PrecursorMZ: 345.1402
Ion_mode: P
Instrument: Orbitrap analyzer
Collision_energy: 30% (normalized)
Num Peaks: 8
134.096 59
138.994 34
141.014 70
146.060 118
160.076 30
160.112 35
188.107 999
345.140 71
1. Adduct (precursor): [M+H]+
2. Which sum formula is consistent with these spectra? C19H18F2N2O2
3. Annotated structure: Cc1ccc(N2CCC(NC(=O)c3cc(F)cc(F)c3)C2=O)cc1C
